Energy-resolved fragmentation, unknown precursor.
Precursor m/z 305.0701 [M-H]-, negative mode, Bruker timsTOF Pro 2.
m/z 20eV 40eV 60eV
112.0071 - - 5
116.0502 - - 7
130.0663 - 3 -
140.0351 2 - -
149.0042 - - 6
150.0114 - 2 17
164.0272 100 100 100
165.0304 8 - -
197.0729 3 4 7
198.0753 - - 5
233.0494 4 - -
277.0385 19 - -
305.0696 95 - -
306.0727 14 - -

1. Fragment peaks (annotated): 277.0385 C13H10ClN2O3-, 164.0272 C9H7ClN-, 150.0114 C8H5ClN-
2. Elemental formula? C15H15ClN2O3
3. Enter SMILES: Cn1c(C(=O)NC2(C(=O)O)CCC2)c(Cl)c2ccccc21
